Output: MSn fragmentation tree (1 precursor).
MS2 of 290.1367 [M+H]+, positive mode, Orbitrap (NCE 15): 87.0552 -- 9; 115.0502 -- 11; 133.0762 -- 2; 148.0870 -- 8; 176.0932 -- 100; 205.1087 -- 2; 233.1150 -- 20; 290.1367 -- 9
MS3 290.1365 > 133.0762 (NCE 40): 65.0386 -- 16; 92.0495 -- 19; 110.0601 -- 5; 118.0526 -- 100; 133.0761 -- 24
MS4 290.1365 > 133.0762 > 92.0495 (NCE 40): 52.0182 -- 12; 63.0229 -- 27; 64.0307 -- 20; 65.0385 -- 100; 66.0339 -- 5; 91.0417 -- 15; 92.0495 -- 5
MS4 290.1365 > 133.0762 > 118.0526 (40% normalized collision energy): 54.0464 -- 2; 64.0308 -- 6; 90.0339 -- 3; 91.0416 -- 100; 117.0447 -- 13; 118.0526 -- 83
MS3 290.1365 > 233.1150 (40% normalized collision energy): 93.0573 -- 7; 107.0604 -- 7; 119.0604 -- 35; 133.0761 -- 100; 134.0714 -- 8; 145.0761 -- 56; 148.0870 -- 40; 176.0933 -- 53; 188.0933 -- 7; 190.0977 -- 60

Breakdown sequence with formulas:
C12H16N7O2+ -(C4H7N5O2)-> C8H9N2+ -(C2H3N)-> C6H6N+
C12H16N7O2+ -(C4H7N5O2)-> C8H9N2+ -(CH3)-> C7H6N2+
C12H16N7O2+ -(C2H3NO)-> C10H13N6O+
What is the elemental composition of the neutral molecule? C12H15N7O2. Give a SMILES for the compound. Cn1nnnc1-c1cccc(NC(=O)CNC(=O)CN)c1.
